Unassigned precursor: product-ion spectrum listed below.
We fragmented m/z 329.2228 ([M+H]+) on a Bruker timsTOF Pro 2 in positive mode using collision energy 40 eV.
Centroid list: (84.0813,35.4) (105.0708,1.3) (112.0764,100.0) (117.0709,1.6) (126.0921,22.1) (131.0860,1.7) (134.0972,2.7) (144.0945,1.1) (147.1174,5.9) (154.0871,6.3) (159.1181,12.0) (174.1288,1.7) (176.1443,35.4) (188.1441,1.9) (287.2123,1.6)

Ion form [M+H]+; neutral M computed as 329.2228 - 1.0073 = 328.2155.
Mass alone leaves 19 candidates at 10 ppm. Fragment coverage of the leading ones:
C20H28N2O2 +1.4 ppm, 93%
C17H29FN2O3 -2.1 ppm, 91%
C13H25FN8O +6.1 ppm, 91%
C20H28N2O2 (+1.4 ppm, RDBE 8) gives the best fit to the product ions.
Working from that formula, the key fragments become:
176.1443 C12H18N+, loss of C8H11NO2
159.1181 C12H15+, loss of C8H14N2O2
154.0871 C8H12NO2+, loss of C12H17N
147.1174 C11H15+, loss of C9H14N2O2
126.0921 C7H12NO+, loss of C13H17NO
112.0764 C6H10NO+, loss of C14H19NO
84.0813 C5H10N+, loss of C15H19NO2; tetrahydropyridinium (piperidine type)
The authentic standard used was 1-{3-[5-(propan-2-yl)-1,2,3,4-tetrahydroisoquinoline-2-carbonyl]piperidin-1-yl}ethan-1-one, C20H28N2O2, SMILES CC(=O)N1CCCC(C(=O)N2CCc3c(cccc3C(C)C)C2)C1.
